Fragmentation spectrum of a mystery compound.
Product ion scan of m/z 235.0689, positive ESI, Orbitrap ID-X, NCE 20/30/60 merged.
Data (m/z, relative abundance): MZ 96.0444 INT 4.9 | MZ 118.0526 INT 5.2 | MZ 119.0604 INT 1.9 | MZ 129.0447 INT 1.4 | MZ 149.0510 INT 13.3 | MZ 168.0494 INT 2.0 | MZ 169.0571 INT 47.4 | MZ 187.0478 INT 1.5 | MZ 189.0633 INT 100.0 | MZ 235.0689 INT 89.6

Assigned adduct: [M+H]+. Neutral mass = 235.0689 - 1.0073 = 234.0616 Da.
Mass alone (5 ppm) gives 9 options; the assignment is C9H9F3N2O2, error 0.0 ppm, RDBE 5.
The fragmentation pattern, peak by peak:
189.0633 C8H8F3N2+, loss of formic acid (or H2O + CO) (CH2O2)
169.0571 C8H7F2N2+, loss of CH3FO2
149.0510 C8H6FN2+, loss of CH4F2O2
118.0526 C7H6N2+, loss of C2H4F3O2
Which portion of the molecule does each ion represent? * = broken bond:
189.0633 *C1CCCn2cc(C(F)(F)F)nc21
118.0526 *c1cn2c(n1)C(*)CCC2
It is 2-(trifluoromethyl)-5H,6H,7H,8H-imidazo[1,2-a]pyridine-8-carboxylic acid, C9H9F3N2O2; SMILES string O=C(O)C1CCCn2cc(C(F)(F)F)nc21.
